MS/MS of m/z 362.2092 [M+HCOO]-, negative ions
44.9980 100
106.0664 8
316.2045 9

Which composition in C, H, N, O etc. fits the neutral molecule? C18H27N3O2. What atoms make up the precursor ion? C19H28N3O4-. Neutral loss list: CH2O2 (formic acid from the adduct) to 316.2045. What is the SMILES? Cc1cccc(NC(=O)NC2CCN(CC3CCOC3)CC2)c1. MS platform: Orbitrap ID-X. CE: NCE 20.
